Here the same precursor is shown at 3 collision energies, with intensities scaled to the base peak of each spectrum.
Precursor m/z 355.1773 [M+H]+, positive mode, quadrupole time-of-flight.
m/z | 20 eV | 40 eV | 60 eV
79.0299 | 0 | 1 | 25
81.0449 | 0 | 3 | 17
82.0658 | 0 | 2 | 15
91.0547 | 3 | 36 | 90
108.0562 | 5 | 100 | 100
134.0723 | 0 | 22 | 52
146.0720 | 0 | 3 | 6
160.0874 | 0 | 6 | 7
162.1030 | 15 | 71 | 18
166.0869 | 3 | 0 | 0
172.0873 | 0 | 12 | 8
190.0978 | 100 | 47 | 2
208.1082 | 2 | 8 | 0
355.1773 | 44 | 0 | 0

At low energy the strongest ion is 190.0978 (C10H12N3O+), but at high energy 108.0562 (C5H6N3+) outgrows it.
fragments: 190.0978 C10H12N3O+, 172.0873 C10H10N3+, 162.1030 C9H12N3+, 134.0723 C7H8N3+, 108.0562 C5H6N3+, 91.0547 C7H7+, 82.0658 C5H8N+, 81.0449 C4H5N2+
formula: C19H22N4O3
name: 2-{N-benzyl-1-[1-(pyrazin-2-yl)piperidin-4-yl]formamido}acetic acid
smiles: O=C(O)CN(Cc1ccccc1)C(=O)C1CCN(c2cnccn2)CC1
